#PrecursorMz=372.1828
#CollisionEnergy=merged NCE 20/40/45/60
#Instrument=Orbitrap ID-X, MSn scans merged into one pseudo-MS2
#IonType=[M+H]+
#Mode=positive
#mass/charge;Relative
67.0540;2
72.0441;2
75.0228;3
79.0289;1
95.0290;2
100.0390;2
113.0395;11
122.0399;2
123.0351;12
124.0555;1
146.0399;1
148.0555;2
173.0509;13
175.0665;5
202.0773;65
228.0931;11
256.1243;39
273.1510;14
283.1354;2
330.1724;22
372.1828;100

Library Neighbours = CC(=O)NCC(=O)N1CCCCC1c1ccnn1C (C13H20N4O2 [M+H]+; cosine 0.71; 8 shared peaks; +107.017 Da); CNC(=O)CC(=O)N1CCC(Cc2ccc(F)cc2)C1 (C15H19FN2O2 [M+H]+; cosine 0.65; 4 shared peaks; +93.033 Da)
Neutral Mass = 371.1758
Formula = C19H22FN5O2
Fragments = 330.1724 C17H21FN5O+; 256.1243 C15H15FN3+; 202.0773 C11H9FN3+
Smiles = CC(=O)NCC(=O)NC1CCN(c2ccc(-c3cccc(F)c3)nn2)CC1
